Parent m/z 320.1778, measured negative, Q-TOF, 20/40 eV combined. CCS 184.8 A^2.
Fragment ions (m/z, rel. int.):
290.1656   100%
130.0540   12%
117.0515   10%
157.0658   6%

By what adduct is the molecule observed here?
[M-H]-
Calculate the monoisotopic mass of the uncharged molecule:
321.1841
Which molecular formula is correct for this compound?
C20H23N3O
Deduced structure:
OCC1(c2ccccc2)CCCN(Cc2ccc3cn[nH]c3c2)C1
